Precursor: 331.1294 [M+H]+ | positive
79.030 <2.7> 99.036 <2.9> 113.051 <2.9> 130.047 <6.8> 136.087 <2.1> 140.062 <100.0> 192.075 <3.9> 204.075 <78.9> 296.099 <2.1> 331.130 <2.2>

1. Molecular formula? C13H14F4N6
2. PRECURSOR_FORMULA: C13H15F4N6+
3. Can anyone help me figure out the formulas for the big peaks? 204.075 C8H9F3N3+, 192.075 C7H9F3N3+, 140.062 C6H7FN3+
4. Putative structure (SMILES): CN(Cc1nnc2n1CC(C(F)(F)F)CC2)c1nccnc1F
5. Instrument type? Bruker timsTOF Pro 2
6. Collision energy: 40 eV
7. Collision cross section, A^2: 166.4
